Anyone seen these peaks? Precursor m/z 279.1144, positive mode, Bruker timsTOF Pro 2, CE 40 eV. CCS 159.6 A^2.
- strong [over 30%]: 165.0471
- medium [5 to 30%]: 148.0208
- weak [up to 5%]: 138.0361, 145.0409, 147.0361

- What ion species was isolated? [M+H]+
- Candidate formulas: C14H15FN2O3 (+1.6 ppm), C9H18F4N2OS (-1.7 ppm), C7H12F2N8O2 (+7.2 ppm), C12H15ClN6 (+8.8 ppm); 29 CHNOPSFCl formulas within 10 ppm
- Molecular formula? C14H15FN2O3
- Composition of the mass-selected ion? C14H16FN2O3+
- Label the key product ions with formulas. 165.0471 C8H6FN2O+; 148.0208 C8H3FNO+
- Neutral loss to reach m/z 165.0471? C6H10O2
- What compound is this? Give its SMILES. C(n1cnc2cccc(F)c2c1=O)C1(O)CCCOC1
- Compound: 5-fluoro-3-[(3-hydroxyoxan-3-yl)methyl]-3,4-dihydroquinazolin-4-one
